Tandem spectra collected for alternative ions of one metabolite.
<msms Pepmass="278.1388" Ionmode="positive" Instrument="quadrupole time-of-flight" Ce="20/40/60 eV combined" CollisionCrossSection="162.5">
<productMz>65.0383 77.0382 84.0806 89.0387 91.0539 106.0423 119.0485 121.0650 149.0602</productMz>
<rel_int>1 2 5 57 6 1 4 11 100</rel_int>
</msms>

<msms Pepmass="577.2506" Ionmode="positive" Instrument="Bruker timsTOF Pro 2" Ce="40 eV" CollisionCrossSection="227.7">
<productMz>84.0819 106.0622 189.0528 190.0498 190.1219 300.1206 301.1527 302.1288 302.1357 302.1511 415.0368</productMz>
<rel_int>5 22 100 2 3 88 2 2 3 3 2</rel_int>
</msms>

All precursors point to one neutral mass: 277.1315 from 278.1388 as [M+H]+; 277.1307 from 577.2506 as [2M+Na]+.
What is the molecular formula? C15H19NO4. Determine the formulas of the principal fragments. from the [M+H]+ precursor, 149.0602 C9H9O2+; 121.0650 C8H9O+; 91.0539 C7H7+; 89.0387 C7H5+; 84.0806 C5H10N+. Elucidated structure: COCc1cccc(C(=O)N(C2CC2)C(C)C(=O)O)c1.
